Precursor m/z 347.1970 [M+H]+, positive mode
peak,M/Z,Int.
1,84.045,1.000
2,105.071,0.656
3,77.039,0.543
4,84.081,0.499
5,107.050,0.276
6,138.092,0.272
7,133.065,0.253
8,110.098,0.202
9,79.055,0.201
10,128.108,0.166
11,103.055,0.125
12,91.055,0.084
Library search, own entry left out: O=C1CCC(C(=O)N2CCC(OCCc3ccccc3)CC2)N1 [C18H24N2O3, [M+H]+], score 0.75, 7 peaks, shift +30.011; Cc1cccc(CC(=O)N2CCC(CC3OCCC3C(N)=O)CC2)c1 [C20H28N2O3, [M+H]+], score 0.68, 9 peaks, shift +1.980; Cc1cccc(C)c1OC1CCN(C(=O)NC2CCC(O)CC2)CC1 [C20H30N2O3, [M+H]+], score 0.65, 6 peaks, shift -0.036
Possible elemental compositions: C19H26N2O4 (+1.3 ppm), C12H23F5N6 (-2.1 ppm), C15H30F3O3P (+3.6 ppm), C14H27ClN6O2 (+3.8 ppm); 39 CHNOPSFCl formulas within 10 ppm
Give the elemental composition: C19H26N2O4
Moieties: amide; lactam; benzene ring; morpholine
Chemical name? 5-{2-[2,2-dimethyl-6-(phenoxymethyl)morpholin-4-yl]-2-oxoethyl}pyrrolidin-2-one
Give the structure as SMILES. CC1(C)CN(C(=O)CC2CCC(=O)N2)CC(COc2ccccc2)O1
Instrument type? Bruker timsTOF Pro 2
Energy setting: 60 eV
Collision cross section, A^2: 187.2
